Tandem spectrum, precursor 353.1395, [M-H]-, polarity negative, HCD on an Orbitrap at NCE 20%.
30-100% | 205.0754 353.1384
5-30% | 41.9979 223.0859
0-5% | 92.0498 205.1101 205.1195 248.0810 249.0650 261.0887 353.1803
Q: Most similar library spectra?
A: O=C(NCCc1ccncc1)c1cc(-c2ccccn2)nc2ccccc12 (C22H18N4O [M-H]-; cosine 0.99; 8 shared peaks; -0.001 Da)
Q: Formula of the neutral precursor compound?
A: C22H18N4O
Q: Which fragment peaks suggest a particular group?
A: 41.9979 = cyanate
Q: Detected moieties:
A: amide; benzene ring; pyridine
Q: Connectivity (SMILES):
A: c1cc(CCNC(=O)c2cc(-c3ccncc3)nc3ccccc23)ccn1
